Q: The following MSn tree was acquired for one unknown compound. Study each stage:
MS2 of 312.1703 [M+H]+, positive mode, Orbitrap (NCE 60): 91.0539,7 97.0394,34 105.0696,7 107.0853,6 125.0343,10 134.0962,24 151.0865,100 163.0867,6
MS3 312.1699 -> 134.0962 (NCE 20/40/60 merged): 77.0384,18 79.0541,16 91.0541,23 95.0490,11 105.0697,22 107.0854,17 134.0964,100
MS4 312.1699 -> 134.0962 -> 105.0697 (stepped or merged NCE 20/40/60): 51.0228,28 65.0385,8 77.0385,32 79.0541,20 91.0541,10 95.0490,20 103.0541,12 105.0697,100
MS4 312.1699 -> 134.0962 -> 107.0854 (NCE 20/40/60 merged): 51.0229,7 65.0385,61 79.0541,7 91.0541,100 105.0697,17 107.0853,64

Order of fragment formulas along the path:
C18H22N3O2+ -(C9H10N2O2)-> C9H12N+ -(CH3N)-> C8H9+
C18H22N3O2+ -(C9H10N2O2)-> C9H12N+ -(CHN)-> C8H11+
Neutral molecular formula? C18H21N3O2. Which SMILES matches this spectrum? Cc1cccc(NC(=O)Cn2cnc3c(c2=O)CCCC3)c1C.
